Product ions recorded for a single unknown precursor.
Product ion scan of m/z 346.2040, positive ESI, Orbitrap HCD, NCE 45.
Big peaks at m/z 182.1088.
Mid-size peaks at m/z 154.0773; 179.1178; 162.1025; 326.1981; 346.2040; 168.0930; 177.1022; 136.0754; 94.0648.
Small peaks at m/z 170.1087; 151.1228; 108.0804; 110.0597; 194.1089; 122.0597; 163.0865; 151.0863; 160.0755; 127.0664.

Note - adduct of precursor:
[M+H]+
Neutral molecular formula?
C18H24FN5O
Inferred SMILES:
CCc1ncnc(N2CCCN(Cc3ccn(C)c(=O)c3)CC2)c1F
Name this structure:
4-{[4-(6-ethyl-5-fluoropyrimidin-4-yl)-1,4-diazepan-1-yl]methyl}-1-methyl-1,2-dihydropyridin-2-one
